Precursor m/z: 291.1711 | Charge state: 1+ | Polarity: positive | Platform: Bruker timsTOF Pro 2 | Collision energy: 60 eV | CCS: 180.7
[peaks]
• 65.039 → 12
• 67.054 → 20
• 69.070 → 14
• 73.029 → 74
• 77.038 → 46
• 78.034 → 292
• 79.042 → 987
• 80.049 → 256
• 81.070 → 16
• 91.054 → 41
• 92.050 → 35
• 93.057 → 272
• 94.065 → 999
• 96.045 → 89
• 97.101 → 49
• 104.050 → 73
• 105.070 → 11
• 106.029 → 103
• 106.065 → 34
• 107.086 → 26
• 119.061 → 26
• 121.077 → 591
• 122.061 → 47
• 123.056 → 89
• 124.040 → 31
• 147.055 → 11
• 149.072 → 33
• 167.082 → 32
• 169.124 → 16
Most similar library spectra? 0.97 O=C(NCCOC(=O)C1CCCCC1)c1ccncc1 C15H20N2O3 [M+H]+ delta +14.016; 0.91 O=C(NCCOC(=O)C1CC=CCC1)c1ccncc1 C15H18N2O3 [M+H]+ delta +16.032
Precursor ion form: [M+H]+
Candidate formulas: C16H22N2O3 (+2.7 ppm), C14H19FN6 (-5.9 ppm), C11H22F4N2O2 (+7.2 ppm), C9H19FN8O2 (+8.0 ppm), C16H25ClF2 (+8.7 ppm); 15 CHNOPSFCl formulas within 10 ppm
So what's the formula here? C16H22N2O3
Major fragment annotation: 121.077 C7H9N2+; 94.065 C6H8N+; 93.057 C6H7N+; 79.042 C5H5N+; 78.034 C5H4N+
Degrees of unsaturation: 7
Substructure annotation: ester; amide; pyridine
Please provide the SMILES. c1cc(C(=O)NCCOC(=O)C2CCCC(C)C2)ccn1
